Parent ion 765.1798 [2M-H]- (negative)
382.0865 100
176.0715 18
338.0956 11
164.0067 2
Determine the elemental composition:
C19H17N3O4S
RDB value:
13
Annotated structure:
O=C(O)C1Cc2ccccc2CN1C(=O)CCc1nc(-c2ccsc2)no1
MS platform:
Bruker timsTOF Pro 2
Collision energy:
stepped 20/40/60 eV
CCS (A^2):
272.0
